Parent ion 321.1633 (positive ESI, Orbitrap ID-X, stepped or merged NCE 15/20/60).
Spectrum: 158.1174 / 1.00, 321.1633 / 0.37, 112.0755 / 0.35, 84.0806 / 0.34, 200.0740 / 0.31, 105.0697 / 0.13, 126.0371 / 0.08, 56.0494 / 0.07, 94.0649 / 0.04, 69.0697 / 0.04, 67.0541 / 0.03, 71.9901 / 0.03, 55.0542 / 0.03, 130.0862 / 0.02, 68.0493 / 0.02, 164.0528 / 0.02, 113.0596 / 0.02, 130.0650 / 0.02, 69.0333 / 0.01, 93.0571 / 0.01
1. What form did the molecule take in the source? [M+H]+
2. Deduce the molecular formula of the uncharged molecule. C17H24N2O2S
3. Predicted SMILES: C1(C(=O)OCC)CCN(C(=S)NCCc2ccccc2)CC1
